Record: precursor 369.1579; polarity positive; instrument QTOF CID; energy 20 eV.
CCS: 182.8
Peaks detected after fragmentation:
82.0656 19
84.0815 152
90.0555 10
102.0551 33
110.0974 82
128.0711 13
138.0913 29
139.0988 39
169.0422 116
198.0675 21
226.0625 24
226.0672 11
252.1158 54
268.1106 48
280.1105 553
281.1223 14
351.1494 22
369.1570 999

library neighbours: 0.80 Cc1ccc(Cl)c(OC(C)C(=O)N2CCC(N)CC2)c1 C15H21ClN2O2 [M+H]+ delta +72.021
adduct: [M+H]+
formula: C18H25ClN2O4
name: 2-({1-[2-(2-chloro-5-methylphenoxy)propanoyl]piperidin-4-yl}(methyl)amino)acetic acid
smiles: Cc1ccc(Cl)c(OC(C)C(=O)N2CCC(N(C)CC(=O)O)CC2)c1
